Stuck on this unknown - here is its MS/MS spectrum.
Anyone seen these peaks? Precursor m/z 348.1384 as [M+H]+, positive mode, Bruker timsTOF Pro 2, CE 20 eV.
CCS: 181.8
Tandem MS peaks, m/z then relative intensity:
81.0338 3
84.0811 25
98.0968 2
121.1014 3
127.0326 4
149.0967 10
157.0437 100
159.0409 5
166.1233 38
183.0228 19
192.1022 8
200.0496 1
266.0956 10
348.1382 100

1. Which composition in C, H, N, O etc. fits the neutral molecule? C17H21N3O3S
2. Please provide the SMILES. C1CCCCN(C(=O)Nc2nc3c(s2)COCC3)C1c1ccco1
